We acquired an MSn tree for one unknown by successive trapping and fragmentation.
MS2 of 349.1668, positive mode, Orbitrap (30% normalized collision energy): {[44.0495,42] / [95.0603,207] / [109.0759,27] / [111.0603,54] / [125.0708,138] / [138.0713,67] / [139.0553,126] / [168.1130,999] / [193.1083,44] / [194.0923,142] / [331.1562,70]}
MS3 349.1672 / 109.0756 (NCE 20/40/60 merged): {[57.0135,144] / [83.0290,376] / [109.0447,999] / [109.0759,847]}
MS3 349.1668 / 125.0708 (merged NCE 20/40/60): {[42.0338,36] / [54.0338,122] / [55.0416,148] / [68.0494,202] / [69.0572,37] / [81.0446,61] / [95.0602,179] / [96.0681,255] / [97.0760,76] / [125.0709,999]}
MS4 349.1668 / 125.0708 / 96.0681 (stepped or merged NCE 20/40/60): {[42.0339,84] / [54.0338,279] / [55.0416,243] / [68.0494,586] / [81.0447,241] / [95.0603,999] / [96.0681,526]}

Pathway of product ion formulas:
C17H22FN4O3+, minus C11H13FN2O3 gives C6H9N2+
C17H22FN4O3+, minus C11H13FN2O2 gives C6H9N2O+, minus CHO gives C5H8N2+
Adduct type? [M+H]+. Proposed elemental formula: C17H21FN4O3. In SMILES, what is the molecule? Cn1cc(C2CN(C(=O)NCc3ccc(CO)c(F)c3)CCO2)cn1.
